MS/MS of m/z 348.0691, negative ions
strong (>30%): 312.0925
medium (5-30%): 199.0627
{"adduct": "[M+Cl]-", "candidate_formulas": "C15H15N5OS (-0.1 ppm), C11H18ClF2N3O3 (-2.5 ppm), C12H13F2N5O3 (+3.4 ppm), C9H18Cl2FN7 (+3.9 ppm), C17H16ClN3O (+4.8 ppm); 22 CHNOPSFCl formulas within 5 ppm", "formula": "C15H15N5OS", "precursor_ion": "C15H15ClN5OS-", "fragments": "312.0925 C15H14N5OS-, 199.0627 C10H7N4O-", "smiles": "Cc1nc(-c2cccc(NC(=O)c3sc(C)nc3C)c2)n[nH]1", "instrument": "Orbitrap ID-X", "collision_energy": "15% (normalized)"}
